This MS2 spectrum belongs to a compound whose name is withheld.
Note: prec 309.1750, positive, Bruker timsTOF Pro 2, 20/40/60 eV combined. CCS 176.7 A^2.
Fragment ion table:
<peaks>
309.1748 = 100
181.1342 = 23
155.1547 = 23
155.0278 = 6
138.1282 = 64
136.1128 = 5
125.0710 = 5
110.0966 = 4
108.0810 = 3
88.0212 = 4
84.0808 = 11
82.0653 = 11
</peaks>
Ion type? [M+H]+. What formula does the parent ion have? C15H25N4OS+. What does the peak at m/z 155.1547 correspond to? C9H19N2+. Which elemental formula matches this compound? C15H24N4OS. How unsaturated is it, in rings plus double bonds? 6. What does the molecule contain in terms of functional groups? tertiary amine; urea; piperidine; thiazole. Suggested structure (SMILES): C=C(C)CN1CCC(NC(=O)Nc2sc(C)nc2C)CC1.
